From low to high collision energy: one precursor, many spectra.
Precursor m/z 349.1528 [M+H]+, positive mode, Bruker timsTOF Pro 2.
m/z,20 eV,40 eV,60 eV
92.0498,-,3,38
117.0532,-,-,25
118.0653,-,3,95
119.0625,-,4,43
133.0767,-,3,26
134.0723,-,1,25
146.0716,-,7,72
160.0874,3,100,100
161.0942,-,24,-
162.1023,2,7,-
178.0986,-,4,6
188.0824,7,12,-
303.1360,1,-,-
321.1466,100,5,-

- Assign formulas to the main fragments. 188.0824 C10H10N3O+; 160.0874 C9H10N3+; 146.0716 C8H8N3+; 92.0498 C6H6N+
- Top-ranked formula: C17H16N8O
- Top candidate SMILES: Cc1cc(C(=O)Nc2cccc(-n3cnnn3)c2)c2c(C)nn(C)c2n1
